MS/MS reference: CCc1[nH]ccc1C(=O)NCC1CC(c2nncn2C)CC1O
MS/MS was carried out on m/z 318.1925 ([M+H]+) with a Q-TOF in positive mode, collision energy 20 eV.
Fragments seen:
[m=122.0608 i=672 (C7H8NO+) | m=162.1035 i=31 (C9H12N3+) | m=179.1301 i=188 (C9H15N4+) | m=197.1405 i=1000 (C9H17N4O+) | m=223.1196 i=72 (C10H15N4O2+) | m=300.1830 i=89 (C16H22N5O+) | m=318.1932 i=476 (C16H24N5O2+)]
CCS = 176.1
